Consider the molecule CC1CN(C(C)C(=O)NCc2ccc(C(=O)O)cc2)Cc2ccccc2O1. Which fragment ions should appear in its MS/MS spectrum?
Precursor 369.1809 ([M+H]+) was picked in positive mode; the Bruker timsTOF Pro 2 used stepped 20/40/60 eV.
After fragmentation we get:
dominant [>30%]: 190.124, 369.182. intermediate [5-30%]: 84.081, 107.050, 135.045, 263.140. minor [<5%]: 133.066, 147.081.
Ion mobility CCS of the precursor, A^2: 192.7
